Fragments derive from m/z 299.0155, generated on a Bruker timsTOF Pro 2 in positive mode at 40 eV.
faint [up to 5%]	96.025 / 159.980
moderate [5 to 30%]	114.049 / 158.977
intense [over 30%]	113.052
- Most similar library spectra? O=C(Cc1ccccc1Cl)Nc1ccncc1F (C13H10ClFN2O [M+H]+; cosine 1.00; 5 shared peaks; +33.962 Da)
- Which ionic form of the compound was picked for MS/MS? [M+H]+
- Possible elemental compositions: C13H9Cl2FN2O (+2.1 ppm), C10H8FN4O2PS (-2.5 ppm), C8H9ClF2N4O2S (-6.9 ppm), C9H9F3N2O2S2 (+8.3 ppm), C16H5ClF2N2 (-9.1 ppm); 77 CHNOPSFCl formulas within 10 ppm
- Formula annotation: C13H9Cl2FN2O
- Which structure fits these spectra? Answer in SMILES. O=C(Cc1ccc(Cl)cc1Cl)Nc1ccncc1F
- Identified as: 2-(2,4-dichlorophenyl)-N-(3-fluoropyridin-4-yl)acetamide
